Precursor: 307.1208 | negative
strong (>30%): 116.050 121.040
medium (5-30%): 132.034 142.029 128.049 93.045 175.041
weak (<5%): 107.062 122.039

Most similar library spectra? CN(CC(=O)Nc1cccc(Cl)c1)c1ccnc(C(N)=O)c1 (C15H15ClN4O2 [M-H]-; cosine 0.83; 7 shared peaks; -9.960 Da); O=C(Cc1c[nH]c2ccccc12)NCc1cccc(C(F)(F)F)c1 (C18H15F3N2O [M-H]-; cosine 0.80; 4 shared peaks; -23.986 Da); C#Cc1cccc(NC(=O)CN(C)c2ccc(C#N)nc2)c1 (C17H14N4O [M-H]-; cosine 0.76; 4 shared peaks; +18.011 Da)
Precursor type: [M-H]-
Determine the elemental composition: C17H16N4O2
Best-matching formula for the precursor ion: C17H15N4O2-
Which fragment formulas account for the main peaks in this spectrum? 142.029 C9H4NO-; 132.034 C7H4N2O-; 121.040 C6H5N2O-; 116.050 C8H6N-; 107.062 C6H7N2-; 93.045 C5H5N2-
Going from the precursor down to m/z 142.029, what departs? C8H11N3O
Deduced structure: C#Cc1cccc(NC(=O)CN(C)c2ccnc(C(N)=O)c2)c1
What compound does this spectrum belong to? 4-({[(3-ethynylphenyl)carbamoyl]methyl}(methyl)amino)pyridine-2-carboxamide
Which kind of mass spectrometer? Bruker timsTOF Pro 2
Which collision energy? 60 eV
CCS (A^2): 180.1
